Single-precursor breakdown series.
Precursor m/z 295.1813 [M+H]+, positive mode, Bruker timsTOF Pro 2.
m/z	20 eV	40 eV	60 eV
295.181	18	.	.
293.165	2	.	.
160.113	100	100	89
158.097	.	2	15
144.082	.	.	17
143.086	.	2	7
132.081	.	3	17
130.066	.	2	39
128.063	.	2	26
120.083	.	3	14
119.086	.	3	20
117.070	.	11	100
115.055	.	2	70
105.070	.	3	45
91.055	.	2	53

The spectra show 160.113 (C11H14N+) as the strongest signal at low energy, with 117.070 (C9H9+) taking its place at high energy.
Formula	C19H22N2O
Smiles	c1(C)ccc(NC(=O)C(C)N2CCc3ccccc3C2)cc1
